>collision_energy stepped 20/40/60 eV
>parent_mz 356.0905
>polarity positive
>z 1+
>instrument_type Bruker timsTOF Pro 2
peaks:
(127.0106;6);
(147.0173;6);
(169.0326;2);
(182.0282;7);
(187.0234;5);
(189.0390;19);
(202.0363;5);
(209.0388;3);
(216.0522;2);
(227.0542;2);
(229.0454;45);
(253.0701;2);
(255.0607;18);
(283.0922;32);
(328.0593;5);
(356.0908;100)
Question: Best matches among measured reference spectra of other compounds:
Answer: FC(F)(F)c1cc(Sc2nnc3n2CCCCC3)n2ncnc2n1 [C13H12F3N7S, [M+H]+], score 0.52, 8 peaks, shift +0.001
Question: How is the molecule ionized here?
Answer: [M+H]+
Question: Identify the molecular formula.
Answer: C13H12F3N7S
Question: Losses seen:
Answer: C2H4 (ethylene) to 328.0593
Question: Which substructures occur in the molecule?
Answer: pyrimidine; trifluoromethyl
Question: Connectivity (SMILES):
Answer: Cn1c(Sc2cc(C(F)(F)F)nc3ncnn23)nnc1C1CCC1
